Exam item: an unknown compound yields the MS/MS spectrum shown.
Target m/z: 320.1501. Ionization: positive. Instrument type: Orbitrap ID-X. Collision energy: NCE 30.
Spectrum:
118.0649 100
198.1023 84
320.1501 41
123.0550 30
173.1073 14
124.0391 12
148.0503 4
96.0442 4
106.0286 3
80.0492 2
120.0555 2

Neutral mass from [M+H]+: 320.1501 - 1.0073 = 319.1428 Da.
Formula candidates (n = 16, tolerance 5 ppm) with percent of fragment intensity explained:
C10H21N7O3S +0.5 ppm, 60%
C18H17N5O -1.5 ppm, 95%
C10H19ClFN9 -2.4 ppm, 73%
C17H21NO5 +2.7 ppm, 47%
C15H23F2NO2S +3.3 ppm, 47%
Fragment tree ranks C18H17N5O first (-1.5 ppm, RDBE 13).
With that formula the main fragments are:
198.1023 C12H12N3+, loss of C6H6N2O
173.1073 C11H13N2+, loss of C7H5N3O
148.0503 C7H6N3O+, loss of C11H12N2
123.0550 C6H7N2O+, loss of C12H11N3
106.0286 C6H4NO+, loss of C12H14N4
Give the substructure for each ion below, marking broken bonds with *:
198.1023 *N=Cc1c(C)nn(-c2ccccc2)c1C
173.1073 *c1c(C)nn(-c2ccccc2)c1C
148.0503 *C=NNC(=O)c1ccccn1
123.0550 *NC(=O)c1ccccn1
Conclusion: N'-[(E)-(3,5-dimethyl-1-phenyl-1H-pyrazol-4-yl)methylidene]pyridine-2-carbohydrazide, C18H17N5O, c1cccc(-n2nc(C)c(C=NNC(=O)c3ccccn3)c2C)c1.
